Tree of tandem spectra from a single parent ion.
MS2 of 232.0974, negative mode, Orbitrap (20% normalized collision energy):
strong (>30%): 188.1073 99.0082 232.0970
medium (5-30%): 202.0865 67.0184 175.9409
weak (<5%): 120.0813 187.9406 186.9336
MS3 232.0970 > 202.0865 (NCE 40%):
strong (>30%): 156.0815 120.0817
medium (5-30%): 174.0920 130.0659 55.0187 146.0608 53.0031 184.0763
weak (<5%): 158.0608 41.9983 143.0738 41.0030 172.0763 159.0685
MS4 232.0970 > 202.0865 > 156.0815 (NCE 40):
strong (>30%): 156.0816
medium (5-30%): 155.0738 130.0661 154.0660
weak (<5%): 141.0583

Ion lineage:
C13H14NO3- -(CH2O)-> C12H12NO2- -(CH2O2)-> C11H10N-
PRECURSOR_TYPE: [M-H]-
Molecular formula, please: C13H15NO3
Please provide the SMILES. C1(=O)CC(C(=O)O)CN1c1cccc(C)c1C
